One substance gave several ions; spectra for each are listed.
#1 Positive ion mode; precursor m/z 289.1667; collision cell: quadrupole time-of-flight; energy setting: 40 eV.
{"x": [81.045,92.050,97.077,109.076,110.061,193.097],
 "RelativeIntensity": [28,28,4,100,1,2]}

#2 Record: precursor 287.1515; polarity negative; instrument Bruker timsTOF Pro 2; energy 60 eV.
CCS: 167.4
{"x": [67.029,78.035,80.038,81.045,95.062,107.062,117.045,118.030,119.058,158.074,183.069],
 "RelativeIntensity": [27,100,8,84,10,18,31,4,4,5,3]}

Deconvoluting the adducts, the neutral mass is 288.1594 from 289.1667 as [M+H]+, 288.1588 from 287.1515 as [M-H]-.
Give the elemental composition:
C15H20N4O2
Fragment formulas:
from the [M-H]- precursor, 117.045 C7H5N2-; 107.062 C6H7N2-; 81.045 C4H5N2-; 78.035 C5H4N-; 67.029 C3H3N2-
Structure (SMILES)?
CCn1ccnc1CN(CCC(=O)O)Cc1cccnc1
